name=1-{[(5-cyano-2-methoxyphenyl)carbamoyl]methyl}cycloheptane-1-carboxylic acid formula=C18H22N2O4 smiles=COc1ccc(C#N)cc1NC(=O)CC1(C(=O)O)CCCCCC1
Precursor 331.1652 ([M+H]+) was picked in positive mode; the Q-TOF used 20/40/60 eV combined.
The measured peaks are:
285.1604: 100 (C17H21N2O2+)
149.0713: 42 (C8H9N2O+)
313.1547: 40 (C18H21N2O3+)
95.0860: 32 (C7H11+)
160.0280: 21 (C8H4N2O2+)
109.1024: 18 (C8H13+)
134.0483: 18 (C7H6N2O+)
175.0506: 11 (C9H7N2O2+)
119.0868: 10 (C9H11+)
137.0968: 9 (C9H13O+)
93.0708: 9 (C7H9+)
91.0544: 7 (C7H7+)
147.0566: 5 (C8H7N2O+)
104.0373: 5 (C6H4N2+)
155.1080: 4 (C9H15O2+)
77.0393: 2 (C6H5+)
Ion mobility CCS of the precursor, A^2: 254.9
